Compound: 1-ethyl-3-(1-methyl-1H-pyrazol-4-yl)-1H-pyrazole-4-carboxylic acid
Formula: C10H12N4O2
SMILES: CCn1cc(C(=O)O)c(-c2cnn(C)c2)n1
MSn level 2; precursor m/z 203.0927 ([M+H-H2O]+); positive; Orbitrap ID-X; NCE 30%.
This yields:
# s [above 30% of base peak]
175.0616	203.0928
# m [5-30%]
134.0348	148.0504
# w [below 5%]
120.0557	160.0382	162.0662
